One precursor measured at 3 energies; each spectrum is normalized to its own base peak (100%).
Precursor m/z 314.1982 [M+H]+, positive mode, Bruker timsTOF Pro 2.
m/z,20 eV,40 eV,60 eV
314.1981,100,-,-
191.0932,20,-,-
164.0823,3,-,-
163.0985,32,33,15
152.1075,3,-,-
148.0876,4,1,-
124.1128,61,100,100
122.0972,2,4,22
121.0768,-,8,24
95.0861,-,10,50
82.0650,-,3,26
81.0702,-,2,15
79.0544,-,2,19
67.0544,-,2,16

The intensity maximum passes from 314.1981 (C17H24N5O+) at low energy to 124.1128 (C8H14N+) at high energy.
1. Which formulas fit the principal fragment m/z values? 191.0932 C9H11N4O+, 163.0985 C8H11N4+, 124.1128 C8H14N+, 122.0972 C8H12N+, 121.0768 C7H9N2+, 95.0861 C7H11+, 82.0650 C5H8N+, 81.0702 C6H9+
2. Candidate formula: C17H23N5O
3. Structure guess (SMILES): CN(C)c1ccc(-c2noc(C34CCCCC3NCC4)n2)nc1
